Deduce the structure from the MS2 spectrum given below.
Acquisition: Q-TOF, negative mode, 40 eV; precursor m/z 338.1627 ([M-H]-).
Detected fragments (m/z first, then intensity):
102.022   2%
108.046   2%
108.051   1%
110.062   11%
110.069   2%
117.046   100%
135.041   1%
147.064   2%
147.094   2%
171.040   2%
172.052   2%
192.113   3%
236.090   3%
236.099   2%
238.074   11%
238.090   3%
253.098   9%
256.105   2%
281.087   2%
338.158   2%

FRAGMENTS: 238.074 C12H8N5O-, 117.046 C7H5N2-, 110.062 C6H8NO-
FORMULA: C18H21N5O2
GROUPS: amide, pyridine, imidazole
SMILES: Cn1ccnc1C(NC(=O)c1ccc2nccn2c1)C1CCOCC1
